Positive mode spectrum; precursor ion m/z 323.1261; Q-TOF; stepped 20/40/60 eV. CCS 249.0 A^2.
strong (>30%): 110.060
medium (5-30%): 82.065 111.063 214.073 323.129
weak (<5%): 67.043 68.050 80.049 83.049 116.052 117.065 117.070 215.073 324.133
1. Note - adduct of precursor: [M+H]+
2. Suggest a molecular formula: C16H14N6O2
3. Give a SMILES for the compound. CCc1cnc(Cn2cnc3c(nnn3-c3ccccc3)c2=O)o1
